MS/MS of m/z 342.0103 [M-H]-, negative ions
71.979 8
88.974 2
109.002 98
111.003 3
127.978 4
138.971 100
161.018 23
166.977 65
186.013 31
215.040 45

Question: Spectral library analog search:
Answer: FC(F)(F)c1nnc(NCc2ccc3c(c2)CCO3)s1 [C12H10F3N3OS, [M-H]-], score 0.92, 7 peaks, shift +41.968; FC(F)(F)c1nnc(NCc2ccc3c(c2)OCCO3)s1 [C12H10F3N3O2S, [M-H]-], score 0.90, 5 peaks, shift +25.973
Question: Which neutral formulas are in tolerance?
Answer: C12H8F3N5S2 (+0.7 ppm), C9HF4N9O2 (-4.0 ppm), C11H16Cl2NO5P (+9.5 ppm); 113 CHNOPSFCl formulas within 10 ppm
Question: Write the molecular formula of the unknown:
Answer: C12H8F3N5S2
Question: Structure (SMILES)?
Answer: FC(F)(F)c1nnc(NCc2csc(-c3ccccn3)n2)s1
Question: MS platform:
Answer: Bruker timsTOF Pro 2
Question: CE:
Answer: 40 eV
Question: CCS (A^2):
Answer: 176.1
